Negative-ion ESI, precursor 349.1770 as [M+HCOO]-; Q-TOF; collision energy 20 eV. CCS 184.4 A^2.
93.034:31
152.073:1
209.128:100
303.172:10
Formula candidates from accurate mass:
C17H24N2O3 (+0.3 ppm), C15H26F2N2S (+1.1 ppm), C10H21FN8O2 (+5.4 ppm); 15 CHNOPSFCl formulas within 10 ppm
Which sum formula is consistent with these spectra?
C17H24N2O3
Fragment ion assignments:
303.172 C17H23N2O3-; 209.128 C11H17N2O2-; 93.034 C6H5O-
Double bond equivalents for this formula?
7
Give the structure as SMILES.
CCNC(=O)C1(NC(=O)CCOc2ccccc2)CCCC1
